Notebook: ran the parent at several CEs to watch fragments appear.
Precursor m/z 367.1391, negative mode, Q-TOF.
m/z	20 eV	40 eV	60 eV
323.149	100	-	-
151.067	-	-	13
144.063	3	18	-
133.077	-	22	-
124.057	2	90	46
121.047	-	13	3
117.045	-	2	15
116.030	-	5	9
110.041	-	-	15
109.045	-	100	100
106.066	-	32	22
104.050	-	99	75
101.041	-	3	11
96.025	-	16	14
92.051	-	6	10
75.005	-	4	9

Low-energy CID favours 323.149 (C16H18F3N4-), whereas high-energy CID favours 109.045 (C7H6F-).
- Which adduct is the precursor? [M-H]-
- Exercise: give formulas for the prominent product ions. 323.149 C16H18F3N4-, 109.045 C7H6F-
- Which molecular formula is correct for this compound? C17H19F3N4O2
- Identify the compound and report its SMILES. O=C(O)c1nnn(C2CCN(CCc3cccc(F)c3)CC2)c1C(F)F
